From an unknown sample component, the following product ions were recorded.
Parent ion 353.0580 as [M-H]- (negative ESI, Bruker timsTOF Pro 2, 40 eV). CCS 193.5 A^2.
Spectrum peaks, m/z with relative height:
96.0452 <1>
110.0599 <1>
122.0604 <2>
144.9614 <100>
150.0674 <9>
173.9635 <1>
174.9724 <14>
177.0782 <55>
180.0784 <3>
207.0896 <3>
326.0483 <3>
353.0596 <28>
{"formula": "C15H16Cl2N4O2", "smiles": "O=C(c1c[nH]nn1)N1CCC(OCc2ccc(Cl)c(Cl)c2)CC1"}
